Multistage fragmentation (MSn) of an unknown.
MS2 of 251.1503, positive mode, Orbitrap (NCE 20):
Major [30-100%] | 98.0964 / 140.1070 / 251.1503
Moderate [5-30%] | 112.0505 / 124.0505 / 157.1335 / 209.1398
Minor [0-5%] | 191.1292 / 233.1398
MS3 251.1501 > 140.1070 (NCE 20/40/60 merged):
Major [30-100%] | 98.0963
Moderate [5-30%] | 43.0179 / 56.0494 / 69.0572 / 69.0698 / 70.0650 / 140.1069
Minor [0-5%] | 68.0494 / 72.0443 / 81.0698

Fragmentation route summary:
C12H19N4O2+ -(C4H5N3O)-> C8H14NO+
{"adduct": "[M+H]+", "formula": "C12H18N4O2", "smiles": "CC(=O)N1CCC(NC(=O)c2cnc[nH]2)C(C)C1"}
